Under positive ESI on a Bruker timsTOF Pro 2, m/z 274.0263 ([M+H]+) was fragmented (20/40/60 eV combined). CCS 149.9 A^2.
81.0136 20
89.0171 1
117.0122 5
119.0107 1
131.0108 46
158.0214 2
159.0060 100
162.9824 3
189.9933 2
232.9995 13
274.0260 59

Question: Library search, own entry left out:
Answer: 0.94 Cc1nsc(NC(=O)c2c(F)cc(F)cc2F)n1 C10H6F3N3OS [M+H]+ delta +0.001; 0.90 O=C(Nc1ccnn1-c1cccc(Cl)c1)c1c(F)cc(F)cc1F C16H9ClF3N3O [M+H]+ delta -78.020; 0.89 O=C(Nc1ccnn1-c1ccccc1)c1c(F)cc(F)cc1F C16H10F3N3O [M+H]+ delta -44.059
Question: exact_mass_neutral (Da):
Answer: 273.0184
Question: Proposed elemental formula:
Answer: C10H6F3N3OS
Question: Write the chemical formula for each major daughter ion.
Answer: 159.0060 C7H2F3O+; 131.0108 C6H2F3+
Question: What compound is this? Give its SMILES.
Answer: Cc1nsc(NC(=O)c2c(F)ccc(F)c2F)n1
